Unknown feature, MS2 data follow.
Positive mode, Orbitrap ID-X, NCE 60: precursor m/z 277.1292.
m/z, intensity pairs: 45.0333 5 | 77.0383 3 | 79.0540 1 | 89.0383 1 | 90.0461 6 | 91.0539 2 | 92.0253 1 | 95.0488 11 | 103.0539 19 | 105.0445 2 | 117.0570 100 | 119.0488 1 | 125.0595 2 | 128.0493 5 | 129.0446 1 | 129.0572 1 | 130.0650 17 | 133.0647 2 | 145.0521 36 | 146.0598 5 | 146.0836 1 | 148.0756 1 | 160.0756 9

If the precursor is [M+H]+, then M = 277.1292 - 1.0073 = 276.1219 Da.
5 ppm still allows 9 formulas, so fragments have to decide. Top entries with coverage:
C11H18F2N4S -0.4 ppm, 59%
C13H16N4O3 -1.1 ppm, 100%
C8H17ClN8O +2.0 ppm, 36%
Assigning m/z 95.0488 as C6H7O+ works for C13H16N4O3; the same peak has no subformula in C11H18F2N4S.
Preferred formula C13H16N4O3 -- -1.1 ppm, RDBE 8, strongest fragment support.
Annotated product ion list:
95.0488 C6H7O+, loss of C7H10N4O2
90.0461 C7H6+, loss of C6H11N4O3
45.0333 C2H5O+, loss of C11H12N4O2
Likely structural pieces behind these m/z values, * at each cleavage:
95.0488 *Oc1cccc(*)c1
The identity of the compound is COCC(=O)NCc1cn(-c2cccc(OC)c2)nn1, formula C13H16N4O3.
